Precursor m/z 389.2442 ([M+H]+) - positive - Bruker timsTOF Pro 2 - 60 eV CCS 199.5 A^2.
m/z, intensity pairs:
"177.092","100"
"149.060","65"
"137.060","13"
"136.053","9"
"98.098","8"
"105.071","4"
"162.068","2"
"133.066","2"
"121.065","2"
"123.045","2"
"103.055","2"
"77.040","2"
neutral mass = 388.2362
fragments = 177.092 C11H13O2+; 149.060 C9H9O2+; 137.060 C8H9O2+; 136.053 C8H8O2+; 98.098 C6H12N+
formula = C22H32N2O4
groups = amide, tertiary amine, benzene ring, piperidine
smiles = c1(C(C)(C)C(=O)NC2CCN(CC3CCOC3)CC2)ccc2c(c1)OCCO2
